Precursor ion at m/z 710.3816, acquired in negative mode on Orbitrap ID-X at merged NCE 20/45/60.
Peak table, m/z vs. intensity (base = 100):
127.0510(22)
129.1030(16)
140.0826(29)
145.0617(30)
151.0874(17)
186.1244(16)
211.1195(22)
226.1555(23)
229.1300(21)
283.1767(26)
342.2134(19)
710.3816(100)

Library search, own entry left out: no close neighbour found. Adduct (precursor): [M-H]-. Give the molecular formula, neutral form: C31H53N9O10. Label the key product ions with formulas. 226.1555 C11H20N3O2-; 211.1195 C9H15N4O2-; 145.0617 C5H9N2O3-; 140.0826 C6H10N3O-; 127.0510 C5H7N2O2-. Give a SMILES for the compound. CCC(C)C(NC(=O)CNC(=O)C(CC(C)C)NC(=O)C1CCCN1C(=O)CN)C(=O)NC(C)C(=O)NCC(=O)NC(CCC(N)=O)C(=O)O. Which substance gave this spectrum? Gplgiagq.
